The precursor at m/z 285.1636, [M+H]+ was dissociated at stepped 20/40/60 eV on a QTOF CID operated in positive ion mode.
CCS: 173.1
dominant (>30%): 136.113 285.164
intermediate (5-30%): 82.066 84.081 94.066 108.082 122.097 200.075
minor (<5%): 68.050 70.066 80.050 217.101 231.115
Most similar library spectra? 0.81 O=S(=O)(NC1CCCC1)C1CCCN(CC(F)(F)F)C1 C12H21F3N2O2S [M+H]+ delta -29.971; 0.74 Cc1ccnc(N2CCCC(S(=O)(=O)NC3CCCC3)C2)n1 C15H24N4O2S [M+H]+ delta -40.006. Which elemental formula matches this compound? C14H24N2O2S. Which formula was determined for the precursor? C14H25N2O2S+. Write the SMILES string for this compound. CC#CCN1CCCC(S(=O)(=O)NC2CCCC2)C1. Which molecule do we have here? 1-(but-2-yn-1-yl)-N-cyclopentylpiperidine-3-sulfonamide.
